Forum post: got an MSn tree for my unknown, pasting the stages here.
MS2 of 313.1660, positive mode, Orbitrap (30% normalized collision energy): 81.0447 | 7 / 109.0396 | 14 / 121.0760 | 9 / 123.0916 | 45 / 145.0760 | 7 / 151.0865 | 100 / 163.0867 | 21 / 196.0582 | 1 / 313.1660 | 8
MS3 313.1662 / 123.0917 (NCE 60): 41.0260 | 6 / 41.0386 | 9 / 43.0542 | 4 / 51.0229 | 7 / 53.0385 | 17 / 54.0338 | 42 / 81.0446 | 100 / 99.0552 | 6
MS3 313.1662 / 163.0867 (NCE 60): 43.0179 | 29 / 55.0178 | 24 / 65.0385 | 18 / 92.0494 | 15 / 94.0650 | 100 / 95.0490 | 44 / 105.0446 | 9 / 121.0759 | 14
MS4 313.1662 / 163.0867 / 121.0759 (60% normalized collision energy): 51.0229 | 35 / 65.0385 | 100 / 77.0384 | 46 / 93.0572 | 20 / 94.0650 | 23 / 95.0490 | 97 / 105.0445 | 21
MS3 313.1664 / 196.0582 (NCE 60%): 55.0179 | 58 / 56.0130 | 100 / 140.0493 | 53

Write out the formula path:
C17H21N4O2+, minus C10H10N2O2 gives C7H11N2+
C17H21N4O2+, minus C8H10N2O gives C9H11N2O+, minus C2H2O gives C7H9N2+
Which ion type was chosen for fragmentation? [M+H]+
Deduce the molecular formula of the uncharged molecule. C17H20N4O2
Which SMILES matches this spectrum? CC(C)n1ccc(CC(=O)N2CCC(=O)Nc3ccccc32)n1
